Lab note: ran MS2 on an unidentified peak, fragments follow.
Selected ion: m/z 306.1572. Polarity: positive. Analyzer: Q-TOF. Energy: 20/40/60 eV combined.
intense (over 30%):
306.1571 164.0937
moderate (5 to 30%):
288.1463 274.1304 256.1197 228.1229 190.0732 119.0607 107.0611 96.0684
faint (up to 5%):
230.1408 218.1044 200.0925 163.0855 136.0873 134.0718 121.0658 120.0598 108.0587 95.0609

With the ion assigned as [M+H]+, the free molecule has mass 306.1572 - 1.0073 = 305.1499.
Searched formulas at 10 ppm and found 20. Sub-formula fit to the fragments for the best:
C14H19N5O3 +3.7 ppm, 91%
C12H16FN9 -4.4 ppm, 66%
C12H21F2N5S +4.4 ppm, 65%
C10H23F3N3O2P +6.3 ppm, 49%
C9H17F2N9O -8.2 ppm, 69%
Of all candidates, C14H19N5O3 explains the product ions best (+3.7 ppm, RDBE 8).
The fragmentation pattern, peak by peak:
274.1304 C13H16N5O2+, loss of methanol (CH4O)
256.1197 C13H14N5O+, loss of CH6O2
228.1229 C12H14N5+, loss of C2H6O3
190.0732 C8H8N5O+, loss of C6H12O2
164.0937 C7H10N5+, loss of C7H10O3
Product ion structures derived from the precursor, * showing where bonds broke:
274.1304 *C(=O)CCCCC(=O)Nc1cc(-c2nccn2C)n[nH]1
190.0732 *C(=O)Nc1cc(-c2nccn2C)n[nH]1
164.0937 *Nc1cc(-c2nccn2C)n[nH]1
The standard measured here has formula C14H19N5O3 and structure COC(=O)CCCCC(=O)Nc1cc(-c2nccn2C)n[nH]1.
